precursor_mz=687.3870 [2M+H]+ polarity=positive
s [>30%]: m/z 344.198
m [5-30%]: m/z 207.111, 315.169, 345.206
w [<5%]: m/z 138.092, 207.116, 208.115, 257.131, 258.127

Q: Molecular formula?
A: C19H25N3O3
Q: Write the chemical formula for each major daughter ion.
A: 344.198 C19H26N3O3+, 315.169 C18H23N2O3+
Q: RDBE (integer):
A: 9
Q: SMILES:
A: O=C(Nc1ccc(C(=O)N2CCOCC2)cc1)C1CC12CCNCC2
Q: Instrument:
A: Bruker timsTOF Pro 2
Q: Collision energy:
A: 40 eV
Q: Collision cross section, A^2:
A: 268.4
